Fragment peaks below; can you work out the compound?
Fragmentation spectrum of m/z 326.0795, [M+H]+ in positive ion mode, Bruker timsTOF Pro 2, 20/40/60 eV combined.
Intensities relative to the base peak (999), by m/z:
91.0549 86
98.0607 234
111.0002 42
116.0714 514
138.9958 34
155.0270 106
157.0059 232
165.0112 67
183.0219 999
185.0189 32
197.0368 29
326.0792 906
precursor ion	C15H17ClNO5+
diagnostic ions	91.0549 = benzyl/tropylium
formula	C15H16ClNO5
rdbe	8
smiles	c12cc(CC(=O)N3CCC(C(=O)O)C3)cc(Cl)c1OCCO2
